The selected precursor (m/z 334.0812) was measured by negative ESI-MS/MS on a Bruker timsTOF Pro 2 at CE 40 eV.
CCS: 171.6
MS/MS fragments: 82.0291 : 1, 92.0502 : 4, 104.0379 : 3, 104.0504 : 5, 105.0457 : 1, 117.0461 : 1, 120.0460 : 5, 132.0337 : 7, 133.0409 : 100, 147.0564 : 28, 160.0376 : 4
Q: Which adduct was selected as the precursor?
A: [M-H]-
Q: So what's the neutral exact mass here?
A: 335.0882
Q: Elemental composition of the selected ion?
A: C16H11F3N3O2-
Q: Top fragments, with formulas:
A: 160.0376 C7H5F3N-; 147.0564 C8H7N2O-; 133.0409 C7H5N2O-; 120.0460 C7H6NO-; 104.0504 C7H6N-; 92.0502 C6H6N-
Q: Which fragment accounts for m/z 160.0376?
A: C7H5F3N-
Q: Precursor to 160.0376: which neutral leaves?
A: C9H6N2O2
Q: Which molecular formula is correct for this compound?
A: C16H12F3N3O2
Q: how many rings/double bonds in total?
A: 11
Q: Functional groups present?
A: amide; nitrile; benzene ring; pyridine; trifluoromethyl
Q: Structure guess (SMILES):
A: Cc1ccn(CC(=O)Nc2ccccc2C(F)(F)F)c(=O)c1C#N
